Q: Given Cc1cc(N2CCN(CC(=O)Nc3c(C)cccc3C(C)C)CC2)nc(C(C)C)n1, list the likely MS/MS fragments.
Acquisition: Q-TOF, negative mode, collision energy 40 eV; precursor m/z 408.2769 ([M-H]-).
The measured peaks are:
       mass Rel. Int. %         Ion
-----------------------------------
     82.030         9.2     C4H4NO-
     96.046         2.5     C5H6NO-
    148.114        50.8    C10H14N-
    150.103       100.0    C8H12N3-
    176.120        14.0   C10H14N3-
    231.151        16.6  C14H19N2O-
    233.177        31.3   C13H21N4-
    245.165        13.7  C15H21N2O-
    257.167        10.7  C16H21N2O-
    259.154         3.0  C14H19N4O-
    408.277        33.7  C24H34N5O-
